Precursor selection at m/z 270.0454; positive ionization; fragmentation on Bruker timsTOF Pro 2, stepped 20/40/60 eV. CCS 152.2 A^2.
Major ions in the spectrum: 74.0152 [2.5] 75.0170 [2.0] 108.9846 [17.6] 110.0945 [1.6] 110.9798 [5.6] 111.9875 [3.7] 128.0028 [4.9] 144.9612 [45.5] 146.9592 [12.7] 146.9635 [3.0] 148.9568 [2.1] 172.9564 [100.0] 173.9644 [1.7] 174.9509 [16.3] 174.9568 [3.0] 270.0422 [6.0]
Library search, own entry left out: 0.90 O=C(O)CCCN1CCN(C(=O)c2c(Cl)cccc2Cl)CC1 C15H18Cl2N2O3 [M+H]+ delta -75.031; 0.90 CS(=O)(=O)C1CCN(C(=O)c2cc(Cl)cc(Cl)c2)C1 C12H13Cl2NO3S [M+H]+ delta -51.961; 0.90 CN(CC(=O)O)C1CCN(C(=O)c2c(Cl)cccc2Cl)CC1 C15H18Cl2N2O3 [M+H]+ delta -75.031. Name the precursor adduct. [M+H-NH3]+. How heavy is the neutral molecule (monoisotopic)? 286.0640. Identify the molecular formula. C13H16Cl2N2O. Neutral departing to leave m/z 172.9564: C6H11N. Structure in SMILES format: NCC1CCN(C(=O)c2cccc(Cl)c2Cl)CC1. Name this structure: 1-[1-(2,3-dichlorobenzoyl)piperidin-4-yl]methanamine.
